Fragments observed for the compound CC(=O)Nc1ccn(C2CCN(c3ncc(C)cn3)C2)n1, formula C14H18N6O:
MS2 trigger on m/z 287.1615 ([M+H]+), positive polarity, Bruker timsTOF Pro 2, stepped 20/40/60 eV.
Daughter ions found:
93.046: 0.145; 122.073: 0.046; 133.077: 0.043; 146.073: 0.063; 147.080: 0.195; 160.088: 0.117; 162.104: 1.000; 245.152: 0.043; 269.152: 0.065; 287.162: 0.837
CCS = 161.2
